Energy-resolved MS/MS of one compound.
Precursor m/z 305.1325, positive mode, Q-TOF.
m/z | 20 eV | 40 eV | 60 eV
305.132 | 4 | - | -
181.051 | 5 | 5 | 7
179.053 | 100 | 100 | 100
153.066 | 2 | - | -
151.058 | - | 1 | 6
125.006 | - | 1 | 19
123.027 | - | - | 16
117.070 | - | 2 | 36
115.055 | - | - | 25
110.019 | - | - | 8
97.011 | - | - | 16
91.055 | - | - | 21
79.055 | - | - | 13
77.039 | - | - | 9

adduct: [M+H]+
fragments: 179.053 C10H11OS+; 125.006 C6H5OS+; 123.027 C7H7S+; 97.011 C5H5S+
formula: C16H20N2O2S
smiles: Cc1cc(CN(C)C(=O)c2cc3c(s2)CCCCC3)no1
